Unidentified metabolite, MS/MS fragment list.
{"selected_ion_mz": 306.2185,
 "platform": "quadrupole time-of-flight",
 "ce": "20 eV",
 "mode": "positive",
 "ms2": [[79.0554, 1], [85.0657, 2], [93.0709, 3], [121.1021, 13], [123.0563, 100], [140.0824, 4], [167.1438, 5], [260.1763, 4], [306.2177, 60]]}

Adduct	[M+H]+
Neutral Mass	305.2103
Precursor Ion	C17H28N3O2+
Fragments	167.1438 C11H19O+; 123.0563 C6H7N2O+; 121.1021 C9H13+
Formula	C17H27N3O2
Rdbe	6
Groups	amide, pyrazole
Smiles	CCOC1CC(NC(=O)c2cnn(C)c2C)C12CCCCC2
